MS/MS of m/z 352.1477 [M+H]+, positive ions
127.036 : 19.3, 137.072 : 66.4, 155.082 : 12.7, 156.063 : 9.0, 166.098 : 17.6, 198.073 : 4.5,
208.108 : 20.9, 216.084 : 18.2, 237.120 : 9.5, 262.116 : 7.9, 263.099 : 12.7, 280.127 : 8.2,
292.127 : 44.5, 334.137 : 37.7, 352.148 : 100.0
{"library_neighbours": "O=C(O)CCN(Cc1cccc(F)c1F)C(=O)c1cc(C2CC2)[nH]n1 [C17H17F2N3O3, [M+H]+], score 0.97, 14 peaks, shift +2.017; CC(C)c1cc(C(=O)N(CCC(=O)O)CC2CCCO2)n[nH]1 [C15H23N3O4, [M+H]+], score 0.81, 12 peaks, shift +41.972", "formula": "C17H19F2N3O3", "fragments": "334.137 C17H18F2N3O2+; 292.127 C15H16F2N3O+; 280.127 C14H16F2N3O+; 263.099 C14H13F2N2O+; 216.084 C10H12F2NO2+; 208.108 C10H14N3O2+; 156.063 C8H8F2N+; 127.036 C7H5F2+", "groups": "carboxylic acid, amide, benzene ring, pyrazole, aryl fluoride", "smiles": "c1(C(C)C)cc(C(=O)N(CCC(=O)O)Cc2cccc(F)c2F)n[nH]1", "instrument": "Bruker timsTOF Pro 2", "collision_energy": "20 eV", "ccs": "180.3"}
